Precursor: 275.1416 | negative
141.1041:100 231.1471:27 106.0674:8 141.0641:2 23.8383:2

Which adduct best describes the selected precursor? [M-H]-. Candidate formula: C15H20N2O3. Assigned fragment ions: 141.1041 C7H13N2O-, 106.0674 C7H8N-. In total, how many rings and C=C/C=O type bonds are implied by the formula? 7. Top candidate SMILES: c1cc(C)c(C(=O)O)cc1NC(=O)C1CCCCN1C. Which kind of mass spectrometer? Bruker timsTOF Pro 2. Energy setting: 40 eV. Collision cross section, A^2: 179.4.
